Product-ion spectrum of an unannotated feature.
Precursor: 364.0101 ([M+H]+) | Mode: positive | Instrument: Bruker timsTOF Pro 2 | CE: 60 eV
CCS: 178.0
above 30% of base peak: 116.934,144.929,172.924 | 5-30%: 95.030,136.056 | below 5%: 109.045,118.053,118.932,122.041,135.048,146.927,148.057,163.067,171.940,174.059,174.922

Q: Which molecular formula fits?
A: C15H11BrFN3O2
Q: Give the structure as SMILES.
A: Cc1c(NC(=O)c2coc(Br)c2)cnn1-c1ccccc1F
Q: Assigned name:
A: 5-bromo-N-[1-(2-fluorophenyl)-5-methyl-1H-pyrazol-4-yl]furan-3-carboxamide
